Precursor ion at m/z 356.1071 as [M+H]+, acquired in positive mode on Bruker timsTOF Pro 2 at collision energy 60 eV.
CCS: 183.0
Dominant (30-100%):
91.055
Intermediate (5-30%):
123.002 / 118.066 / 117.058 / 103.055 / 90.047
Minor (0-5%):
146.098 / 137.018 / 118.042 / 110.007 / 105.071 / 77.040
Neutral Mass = 355.0991
Formula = C18H17N3O3S
Precursor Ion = C18H18N3O3S+
Fragments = 123.002 C5H3N2S+; 118.066 C8H8N+; 117.058 C8H7N+; 103.055 C8H7+; 91.055 C7H7+
Smiles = CCN1C(=O)COC(c2nc(-c3cccs3)no2)C1c1ccccc1
